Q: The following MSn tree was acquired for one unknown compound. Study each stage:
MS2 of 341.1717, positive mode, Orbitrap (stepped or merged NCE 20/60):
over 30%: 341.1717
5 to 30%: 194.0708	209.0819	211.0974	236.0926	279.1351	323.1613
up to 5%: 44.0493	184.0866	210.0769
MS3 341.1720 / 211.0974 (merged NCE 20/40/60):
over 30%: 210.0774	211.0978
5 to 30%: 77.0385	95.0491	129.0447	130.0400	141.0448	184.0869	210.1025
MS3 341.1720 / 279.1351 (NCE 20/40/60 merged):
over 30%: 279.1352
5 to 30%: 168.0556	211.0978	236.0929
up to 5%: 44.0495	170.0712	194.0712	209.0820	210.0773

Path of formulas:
C17H21N6O2+, minus C2H6O2 gives C15H15N6+
adduct	[M+H]+
formula	C17H20N6O2
smiles	OCCNc1nc(N2CCOCC2)c2cnn(-c3ccccc3)c2n1
